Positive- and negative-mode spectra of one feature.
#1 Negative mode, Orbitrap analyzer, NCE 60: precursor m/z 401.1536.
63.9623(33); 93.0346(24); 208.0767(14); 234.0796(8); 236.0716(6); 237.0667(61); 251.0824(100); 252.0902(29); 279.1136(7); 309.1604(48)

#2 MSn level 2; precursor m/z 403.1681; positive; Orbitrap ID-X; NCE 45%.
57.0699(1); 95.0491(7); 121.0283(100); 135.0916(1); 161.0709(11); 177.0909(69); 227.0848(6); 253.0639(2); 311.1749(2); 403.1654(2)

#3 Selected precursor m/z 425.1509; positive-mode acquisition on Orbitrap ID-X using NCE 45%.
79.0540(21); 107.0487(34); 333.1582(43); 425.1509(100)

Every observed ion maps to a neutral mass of 402.1609 from 401.1536 as [M-H]-, 402.1608 from 403.1681 as [M+H]+, 402.1617 from 425.1509 as [M+Na]+.
Deduce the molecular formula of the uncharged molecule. C21H26N2O4S. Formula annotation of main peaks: from the [M+H]+ precursor, 227.0848 C10H15N2O2S+; 177.0909 C11H13O2+; 161.0709 C9H9N2O+; 121.0283 C7H5O2+; 95.0491 C6H7O+. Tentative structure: C1CN(c2ccc(C)c(NC(=O)c3ccc(OCCCC)cc3)c2)S(=O)(=O)C1.
